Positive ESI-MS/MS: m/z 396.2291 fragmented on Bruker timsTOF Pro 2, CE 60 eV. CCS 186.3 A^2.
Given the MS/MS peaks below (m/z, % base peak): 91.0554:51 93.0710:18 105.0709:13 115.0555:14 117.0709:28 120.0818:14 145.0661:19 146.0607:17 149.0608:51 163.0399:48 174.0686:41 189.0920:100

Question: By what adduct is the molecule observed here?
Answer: [M+H]+
Question: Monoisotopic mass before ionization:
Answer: 395.2209
Question: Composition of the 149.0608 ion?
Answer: C9H9O2+
Question: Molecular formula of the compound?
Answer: C23H29N3O3
Question: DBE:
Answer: 11
Question: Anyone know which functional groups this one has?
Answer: tertiary amine; urea; benzene ring; pyrrolidine
Question: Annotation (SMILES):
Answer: CN(C)Cc1ccc(CNC(=O)N2CCCC2c2cccc3c2OCCO3)cc1
